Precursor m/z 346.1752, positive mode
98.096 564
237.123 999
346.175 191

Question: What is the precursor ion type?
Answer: [M+H]+
Question: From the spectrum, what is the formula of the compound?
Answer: C18H23N3O4
Question: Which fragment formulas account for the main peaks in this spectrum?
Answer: 237.123 C12H17N2O3+, 98.096 C6H12N+
Question: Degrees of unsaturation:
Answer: 9
Question: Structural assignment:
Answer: Cc1cccnc1OCC1CCN(C(=O)CN2C(=O)CCC2=O)CC1
Question: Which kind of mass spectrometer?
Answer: Orbitrap ID-X
Question: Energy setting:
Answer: NCE 15
